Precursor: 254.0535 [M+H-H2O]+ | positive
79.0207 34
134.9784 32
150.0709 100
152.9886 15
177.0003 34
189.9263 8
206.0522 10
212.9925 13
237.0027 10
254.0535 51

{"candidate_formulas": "C11H8F3N3O2 (-0.3 ppm), C7H18N3O2PS2 (-3.8 ppm), C14H10FN3S (-4.3 ppm); 18 CHNOPSFCl formulas within 5 ppm", "formula": "C11H8F3N3O2", "smiles": "c1(C(F)(F)F)cc(C2CC2)nc2c(C(=O)O)cnn12", "instrument": "Orbitrap ID-X", "collision_energy": "NCE 20"}
